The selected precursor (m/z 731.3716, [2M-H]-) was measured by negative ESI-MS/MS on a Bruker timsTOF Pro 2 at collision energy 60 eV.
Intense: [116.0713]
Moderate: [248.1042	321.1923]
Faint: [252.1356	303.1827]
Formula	C17H26N4O5
Groups	carboxylic acid; amide; morpholine; pyrimidine
Smiles	CCCN(CC(=O)O)C(=O)CCc1c(C)nc(N2CCOCC2)[nH]c1=O
Name	2-{3-[4-methyl-2-(morpholin-4-yl)-6-oxo-1,6-dihydropyrimidin-5-yl]-N-propylpropanamido}acetic acid
